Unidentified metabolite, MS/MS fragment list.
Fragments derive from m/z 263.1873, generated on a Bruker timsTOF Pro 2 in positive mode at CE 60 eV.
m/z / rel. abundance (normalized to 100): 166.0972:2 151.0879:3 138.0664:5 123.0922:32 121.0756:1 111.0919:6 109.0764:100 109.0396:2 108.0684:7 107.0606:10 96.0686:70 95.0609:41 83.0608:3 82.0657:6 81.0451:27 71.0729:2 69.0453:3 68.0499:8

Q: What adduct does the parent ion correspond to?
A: [M+H]+
Q: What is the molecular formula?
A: C14H22N4O
Q: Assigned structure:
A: CCN(CC(C)C#N)C(=O)Cn1ccnc1C(C)C
